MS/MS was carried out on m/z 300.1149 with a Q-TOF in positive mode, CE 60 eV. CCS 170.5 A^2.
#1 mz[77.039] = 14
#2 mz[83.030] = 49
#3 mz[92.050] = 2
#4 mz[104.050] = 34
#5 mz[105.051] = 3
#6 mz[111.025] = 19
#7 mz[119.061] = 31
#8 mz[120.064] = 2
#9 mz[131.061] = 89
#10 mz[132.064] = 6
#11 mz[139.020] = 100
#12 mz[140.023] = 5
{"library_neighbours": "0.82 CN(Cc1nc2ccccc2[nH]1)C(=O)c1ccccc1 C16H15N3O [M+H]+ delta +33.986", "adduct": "[M+H]+", "formula": "C16H14FN3O2", "precursor_ion": "C16H15FN3O2+", "rdbe": "11", "smiles": "CN(Cc1nc2ccccc2[nH]1)C(=O)c1ccc(O)cc1F", "name": "N-[(1H-1,3-benzodiazol-2-yl)methyl]-2-fluoro-4-hydroxy-N-methylbenzamide"}
